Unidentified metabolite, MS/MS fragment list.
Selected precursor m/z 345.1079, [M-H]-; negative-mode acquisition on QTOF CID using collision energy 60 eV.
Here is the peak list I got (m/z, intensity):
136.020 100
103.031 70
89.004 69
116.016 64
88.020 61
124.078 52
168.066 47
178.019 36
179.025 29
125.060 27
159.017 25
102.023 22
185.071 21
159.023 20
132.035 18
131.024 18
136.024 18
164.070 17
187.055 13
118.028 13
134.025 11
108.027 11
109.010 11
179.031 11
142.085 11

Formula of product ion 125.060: C7H9O2-
Which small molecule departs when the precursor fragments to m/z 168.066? C7H6F3NO
Proposed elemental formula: C15H17F3N2O4
Rings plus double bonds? 7
Substructure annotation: carboxylic acid; amide; pyridine; trifluoromethyl
Q: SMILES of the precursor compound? O=C(NC1CCC(C(=O)O)CC1)c1ncccc1OCC(F)(F)F
